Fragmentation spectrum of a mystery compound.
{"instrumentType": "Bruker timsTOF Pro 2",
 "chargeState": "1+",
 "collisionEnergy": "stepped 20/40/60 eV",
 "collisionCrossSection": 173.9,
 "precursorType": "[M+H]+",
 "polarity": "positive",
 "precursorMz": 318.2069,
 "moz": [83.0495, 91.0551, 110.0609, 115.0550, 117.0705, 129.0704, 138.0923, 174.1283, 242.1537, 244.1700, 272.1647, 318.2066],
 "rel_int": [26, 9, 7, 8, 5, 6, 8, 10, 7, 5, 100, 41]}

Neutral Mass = 317.1991
Diagnostic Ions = 91.0551 = benzyl/tropylium
Formula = C19H27NO3
Name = [(3R,4R)-1-[1-(ethoxymethyl)cyclopropanecarbonyl]-4-phenylpiperidin-3-yl]methanol
Smiles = c1cccc(C2CCN(C(=O)C3(COCC)CC3)CC2CO)c1
